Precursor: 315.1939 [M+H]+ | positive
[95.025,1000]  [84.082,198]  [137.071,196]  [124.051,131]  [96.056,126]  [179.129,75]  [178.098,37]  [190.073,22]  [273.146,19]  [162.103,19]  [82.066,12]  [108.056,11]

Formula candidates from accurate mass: C14H27N4O2P (-1.7 ppm), C16H22N6O (+3.5 ppm), C12H27FN2O6 (+4.2 ppm), C12H28ClFN4O2 (-5.9 ppm), C11H22F4N6 (+7.7 ppm); 22 CHNOPSFCl formulas within 10 ppm. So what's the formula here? C16H22N6O. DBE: 9. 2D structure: c1ccc(NC2CCN(C(=O)c3ccnn3C(C)C)CC2)nn1. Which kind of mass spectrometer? Bruker timsTOF Pro 2. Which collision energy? 40 eV. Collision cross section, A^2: 174.8.
